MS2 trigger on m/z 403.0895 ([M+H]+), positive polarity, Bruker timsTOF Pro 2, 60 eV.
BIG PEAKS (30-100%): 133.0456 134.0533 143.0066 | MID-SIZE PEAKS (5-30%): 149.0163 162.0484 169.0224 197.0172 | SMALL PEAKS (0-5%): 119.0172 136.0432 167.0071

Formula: C17H20ClFN2O4S
Smiles: O=C(CCNC(=O)C1CC1c1c(F)cccc1Cl)NC1CCS(=O)(=O)C1
